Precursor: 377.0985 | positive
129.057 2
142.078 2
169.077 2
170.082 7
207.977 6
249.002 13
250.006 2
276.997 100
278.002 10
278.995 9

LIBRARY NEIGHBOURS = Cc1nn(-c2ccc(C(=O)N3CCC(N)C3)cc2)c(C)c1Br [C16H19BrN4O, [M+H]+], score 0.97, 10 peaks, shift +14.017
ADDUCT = [M+H]+
FORMULA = C17H21BrN4O
FRAGMENTS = 276.997 C12H10BrN2O+; 249.002 C11H10BrN2+
SMILES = Cc1nn(-c2ccc(C(=O)N3CCC(CN)C3)cc2)c(C)c1Br
INSTRUMENT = Bruker timsTOF Pro 2
COLLISION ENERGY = 40 eV
CCS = 193.4
